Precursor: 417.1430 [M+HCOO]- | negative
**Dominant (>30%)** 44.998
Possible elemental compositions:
C19H16N8O (+0.2 ppm), C11H17F5N8O (+0.7 ppm), C16H25FN4OS2 (-1.6 ppm), C12H22F2N4O7 (-2.3 ppm); 46 CHNOPSFCl formulas within 5 ppm
Elemental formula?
C19H16N8O
How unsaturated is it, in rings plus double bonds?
16
Can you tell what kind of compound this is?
Quinolines and derivatives
Suggested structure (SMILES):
OCCn1cc(-c2cnc3nnn(Cc4ccc5ncccc5c4)c3n2)cn1
Instrument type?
Orbitrap ID-X
CE:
NCE 60%
